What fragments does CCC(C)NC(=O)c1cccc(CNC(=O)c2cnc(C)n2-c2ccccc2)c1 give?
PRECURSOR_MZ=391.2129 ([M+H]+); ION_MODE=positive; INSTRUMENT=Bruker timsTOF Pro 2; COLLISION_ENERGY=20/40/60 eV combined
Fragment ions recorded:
+++ > 30 %: 185.072 [C11H9N2O+] / 318.124 [C19H16N3O2+] / 391.214 [C23H27N4O2+] | ++ 5–30 %: 91.055 [C7H7+] / 116.050 [C8H6N+] / 118.066 [C8H8N+] / 119.050 [C8H7O+] / 134.061 [C8H8NO+] / 157.077 [C10H9N2+] / 159.092 [C10H11N2+] / 204.082 | + ≤ 5 %: 106.065 [C7H8N+] / 206.096 / 247.123 / 275.119 [C18H15N2O+] / 335.150 [C19H19N4O2+]
CCS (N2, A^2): 198.7
